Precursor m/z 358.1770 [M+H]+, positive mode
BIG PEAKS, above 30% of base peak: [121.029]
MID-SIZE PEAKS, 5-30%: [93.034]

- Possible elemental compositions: C19H23N3O4 (+2.4 ppm), C16H27N3O4S (-7.0 ppm), C16H25ClFN5O (-9.6 ppm); 53 CHNOPSFCl formulas within 10 ppm
- Give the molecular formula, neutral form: C19H23N3O4
- IHD? 10
- In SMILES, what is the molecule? COC1CC(c2nnc(C)o2)N(C(=O)c2ccc(OCC3CC3)cc2)C1
- Library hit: 2-[(2R,4S)-1-[4-(cyclopropylmethoxy)benzoyl]-4-methoxypyrrolidin-2-yl]-5-methyl-1,3,4-oxadiazole
- Which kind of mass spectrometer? Bruker timsTOF Pro 2
- Collision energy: 60 eV
- CCS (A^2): 192.0
